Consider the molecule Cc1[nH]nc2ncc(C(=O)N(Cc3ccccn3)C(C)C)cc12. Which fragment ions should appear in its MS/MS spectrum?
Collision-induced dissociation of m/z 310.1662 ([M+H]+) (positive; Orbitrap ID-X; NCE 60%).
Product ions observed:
78.0336 (28), 105.0445 (143), 109.0758 (24), 110.0598 (31), 132.0554 (126), 148.0503 (42), 150.0660 (335), 160.0505 (999)
